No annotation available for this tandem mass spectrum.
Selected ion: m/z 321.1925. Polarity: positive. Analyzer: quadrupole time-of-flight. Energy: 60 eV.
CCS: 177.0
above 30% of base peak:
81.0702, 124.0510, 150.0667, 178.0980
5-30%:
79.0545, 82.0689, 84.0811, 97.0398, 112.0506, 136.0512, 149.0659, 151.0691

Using [M+H]+, the arithmetic 321.1925 - 1.0073 gives 320.1852 Da for M.
Taking C16H24N4O3 from the 19 candidates at 10 ppm (+1.2 ppm error, RDBE 7).
Explained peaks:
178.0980 C9H12N3O+, loss of C7H13NO2
150.0667 C7H8N3O+, loss of C9H17NO2
124.0510 C5H6N3O+, loss of C11H19NO2
81.0702 C6H9+, loss of C10H16N4O3
79.0545 C6H7+, loss of C10H18N4O3
ID: O=C(NC1CCCN(c2ncc[nH]c2=O)C1)C1(O)CCCCC1  FORMULA: C16H24N4O3
